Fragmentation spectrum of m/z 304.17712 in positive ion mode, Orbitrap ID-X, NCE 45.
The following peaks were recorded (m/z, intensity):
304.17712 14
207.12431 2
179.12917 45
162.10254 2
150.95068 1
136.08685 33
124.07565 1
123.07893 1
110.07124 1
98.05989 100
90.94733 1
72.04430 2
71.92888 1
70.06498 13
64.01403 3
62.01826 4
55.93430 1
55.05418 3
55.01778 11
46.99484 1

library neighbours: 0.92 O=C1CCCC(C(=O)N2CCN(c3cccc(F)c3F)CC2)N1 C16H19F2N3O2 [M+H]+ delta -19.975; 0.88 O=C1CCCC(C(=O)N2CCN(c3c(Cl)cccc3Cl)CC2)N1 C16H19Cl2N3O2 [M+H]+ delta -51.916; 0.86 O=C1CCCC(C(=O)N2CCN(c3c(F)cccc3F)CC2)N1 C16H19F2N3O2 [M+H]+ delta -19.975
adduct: [M+H]+
formula: C15H21N5O2
smiles: Cc1nccc(N2CCN(C(=O)C3CCCC(=O)N3)CC2)n1
